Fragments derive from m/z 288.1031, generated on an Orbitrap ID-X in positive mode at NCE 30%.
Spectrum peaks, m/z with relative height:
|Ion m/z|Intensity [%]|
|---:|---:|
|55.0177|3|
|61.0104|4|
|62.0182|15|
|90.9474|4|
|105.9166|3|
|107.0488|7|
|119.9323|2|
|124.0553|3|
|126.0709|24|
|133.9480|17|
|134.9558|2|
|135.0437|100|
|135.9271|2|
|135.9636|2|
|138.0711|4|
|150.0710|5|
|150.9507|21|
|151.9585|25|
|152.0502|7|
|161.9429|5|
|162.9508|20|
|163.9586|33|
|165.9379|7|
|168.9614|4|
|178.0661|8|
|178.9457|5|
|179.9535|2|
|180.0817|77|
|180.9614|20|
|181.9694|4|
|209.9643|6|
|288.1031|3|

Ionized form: [M+H]+. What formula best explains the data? C16H14FNO3. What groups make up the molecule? amide, benzene ring, aryl fluoride. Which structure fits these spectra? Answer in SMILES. CN(C(=O)C1COc2ccccc2O1)c1ccc(F)cc1.
